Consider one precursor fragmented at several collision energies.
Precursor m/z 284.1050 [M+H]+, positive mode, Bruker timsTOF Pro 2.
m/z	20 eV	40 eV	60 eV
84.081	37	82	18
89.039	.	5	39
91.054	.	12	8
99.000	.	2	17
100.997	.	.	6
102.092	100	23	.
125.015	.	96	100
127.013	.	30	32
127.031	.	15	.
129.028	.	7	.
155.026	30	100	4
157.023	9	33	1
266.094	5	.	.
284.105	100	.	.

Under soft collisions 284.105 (C14H19ClNO3+) leads; under hard collisions 125.015 (C7H6Cl+) leads.
1. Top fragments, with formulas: 155.026 C8H8ClO+, 127.031 C7H8Cl+, 125.015 C7H6Cl+, 102.092 C5H12NO+, 99.000 C5H4Cl+, 91.054 C7H7+, 89.039 C7H5+, 84.081 C5H10N+
2. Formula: C14H18ClNO3
3. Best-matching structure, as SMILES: COc1ccc(Cl)cc1CC(=O)N1CCCC(O)C1
